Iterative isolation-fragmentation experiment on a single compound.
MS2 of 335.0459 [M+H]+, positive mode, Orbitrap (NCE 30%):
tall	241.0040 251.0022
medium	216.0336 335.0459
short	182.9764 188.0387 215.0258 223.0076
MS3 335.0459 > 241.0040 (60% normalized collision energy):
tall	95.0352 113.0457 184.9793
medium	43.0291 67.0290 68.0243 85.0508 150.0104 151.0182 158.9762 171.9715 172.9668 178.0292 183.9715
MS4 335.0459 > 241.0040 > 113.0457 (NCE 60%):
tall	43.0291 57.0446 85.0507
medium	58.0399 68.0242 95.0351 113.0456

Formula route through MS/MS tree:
C15H13Cl2N4O+ -(C6H6O)-> C9H7Cl2N4+
Deduce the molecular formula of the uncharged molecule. C15H12Cl2N4O. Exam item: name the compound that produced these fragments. 5-(3,4-dichlorophenyl)-7-(2-furyl)-4,5,6,7-tetrahydro[1,2,4]triazolo[1,5-a]pyrimidine. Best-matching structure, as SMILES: n1cnc2n1C(c1ccco1)CC(c1ccc(Cl)c(Cl)c1)N2.
